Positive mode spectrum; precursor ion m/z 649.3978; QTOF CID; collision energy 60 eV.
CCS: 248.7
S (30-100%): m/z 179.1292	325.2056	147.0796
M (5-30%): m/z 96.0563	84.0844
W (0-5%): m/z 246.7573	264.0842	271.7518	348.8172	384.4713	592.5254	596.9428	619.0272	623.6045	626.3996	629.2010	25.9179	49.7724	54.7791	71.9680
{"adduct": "[2M+H]+", "neutral_mass": "324.1950", "formula": "C19H24N4O", "fragments": "179.1292 C9H15N4+; 147.0796 C10H11O+; 96.0563 C4H6N3+", "name": "4-phenyl-1-{4-[(pyridazin-3-yl)amino]piperidin-1-yl}butan-1-one", "smiles": "O=C(CCCc1ccccc1)N1CCC(Nc2cccnn2)CC1"}
